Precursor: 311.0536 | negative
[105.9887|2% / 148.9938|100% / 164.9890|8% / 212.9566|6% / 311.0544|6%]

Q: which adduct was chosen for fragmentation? [M-H]-
Possible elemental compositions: C11H10F2N6OS (+1.2 ppm), C13H16N2O3S2 (+2.1 ppm), C16H12F4S (+4.1 ppm), C13H10F6O2 (+7.6 ppm), C9H14ClFN4O5 (-9.0 ppm); 74 CHNOPSFCl formulas within 10 ppm
Formula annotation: C13H16N2O3S2
Assign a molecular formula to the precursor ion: C13H15N2O3S2-
Annotate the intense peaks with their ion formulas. 148.9938 C7H3NOS-
Neutral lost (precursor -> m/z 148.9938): C6H12NO2S
Rings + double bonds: 7
Which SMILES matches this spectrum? CC1(C)CCCN1S(=O)(=O)c1ccc2[nH]c(=O)sc2c1
MS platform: Bruker timsTOF Pro 2
Energy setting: 40 eV
Collision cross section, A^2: 170.3
